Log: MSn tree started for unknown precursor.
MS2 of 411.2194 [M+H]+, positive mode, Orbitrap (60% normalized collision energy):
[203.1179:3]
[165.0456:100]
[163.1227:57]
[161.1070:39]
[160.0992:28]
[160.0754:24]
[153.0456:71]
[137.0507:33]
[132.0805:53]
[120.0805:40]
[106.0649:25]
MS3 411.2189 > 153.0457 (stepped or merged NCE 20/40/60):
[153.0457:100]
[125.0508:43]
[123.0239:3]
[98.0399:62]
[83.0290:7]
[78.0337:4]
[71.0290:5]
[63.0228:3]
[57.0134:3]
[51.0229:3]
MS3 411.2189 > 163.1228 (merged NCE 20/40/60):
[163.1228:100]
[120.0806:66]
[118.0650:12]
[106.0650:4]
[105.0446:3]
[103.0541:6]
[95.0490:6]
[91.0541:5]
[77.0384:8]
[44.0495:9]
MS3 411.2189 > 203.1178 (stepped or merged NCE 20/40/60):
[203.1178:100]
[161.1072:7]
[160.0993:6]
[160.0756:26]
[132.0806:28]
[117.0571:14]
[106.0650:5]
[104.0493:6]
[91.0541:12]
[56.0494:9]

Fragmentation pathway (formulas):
C23H28FN4O2+ -(C16H22N2O)-> C7H6FN2O+
C23H28FN4O2+ -(C13H13FN2O2)-> C10H15N2+
C23H28FN4O2+ -(C11H13FN2O)-> C12H15N2O+
Q: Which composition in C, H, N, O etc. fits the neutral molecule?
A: C23H27FN4O2
Q: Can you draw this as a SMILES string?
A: CC(C)(C)n1c(=O)c2ccc(F)cc2n1CC(=O)N1CCN(c2ccccc2)CC1
Q: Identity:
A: 2-TERT-BUTYL-6-FLUORO-1-[2-OXO-2-(4-PHENYLPIPERAZIN-1-YL)ETHYL]-2,3-DIHYDRO-1H-INDAZOL-3-ONE
